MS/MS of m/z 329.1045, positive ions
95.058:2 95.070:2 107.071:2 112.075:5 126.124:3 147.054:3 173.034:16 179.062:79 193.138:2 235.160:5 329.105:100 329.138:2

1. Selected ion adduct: [M+Na]+
2. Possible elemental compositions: C14H18N4O2S (+0.8 ppm), C14H15F5N2 (-0.9 ppm), C22H14N2 (-1.4 ppm), C13H20ClFN2O3 (+2.1 ppm); 42 CHNOPSFCl formulas within 10 ppm
3. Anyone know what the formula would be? C14H18N4O2S
4. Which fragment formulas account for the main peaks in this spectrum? 179.062 C7H12N2NaS+
5. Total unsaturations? 8
6. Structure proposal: C(Cc1ncc(CC)s1)NC(=O)Nc1ccc(OC)nc1
7. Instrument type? Bruker timsTOF Pro 2
8. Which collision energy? 20/40/60 eV combined
9. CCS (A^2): 185.8
